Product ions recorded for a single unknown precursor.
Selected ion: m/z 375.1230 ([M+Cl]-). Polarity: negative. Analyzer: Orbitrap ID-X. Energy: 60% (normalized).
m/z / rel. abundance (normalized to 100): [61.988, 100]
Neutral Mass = 340.1535
Formula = C18H20N4O3
Rdbe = 11
Smiles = c1(C)noc2nc(C)n(CC(=O)NCCc3ccc(C)cc3)c(=O)c12
Name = 2-{3,6-DIMETHYL-4-OXO-4H,5H-[1,2]OXAZOLO[5,4-D]PYRIMIDIN-5-YL}-N-[2-(4-METHYLPHENYL)ETHYL]ACETAMIDE
